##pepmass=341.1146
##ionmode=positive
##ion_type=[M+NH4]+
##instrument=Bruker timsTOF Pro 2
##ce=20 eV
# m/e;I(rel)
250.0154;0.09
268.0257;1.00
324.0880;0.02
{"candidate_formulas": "C13H16F3NO3S (+1.5 ppm), C8H15Cl2N9O (+9.6 ppm), C7H17Cl2F2N7O (-9.9 ppm); 67 CHNOPSFCl formulas within 10 ppm", "formula": "C13H16F3NO3S", "fragments": "268.0257 C9H9F3NO3S+, 250.0154 C9H7F3NO2S+", "name": "3,3,3-trifluoro-N-[4-(2-methylpropane-2-sulfonyl)phenyl]propanamide", "smiles": "CC(C)(C)S(=O)(=O)c1ccc(NC(=O)CC(F)(F)F)cc1"}
